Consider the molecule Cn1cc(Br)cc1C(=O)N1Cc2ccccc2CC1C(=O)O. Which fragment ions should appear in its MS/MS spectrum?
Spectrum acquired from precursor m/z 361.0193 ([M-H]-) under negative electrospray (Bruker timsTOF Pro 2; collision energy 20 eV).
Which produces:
361.020 100
317.030 95
158.061 30
157.961 26
78.919 12
130.066 5
319.021 5
Ion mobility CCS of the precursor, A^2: 177.7
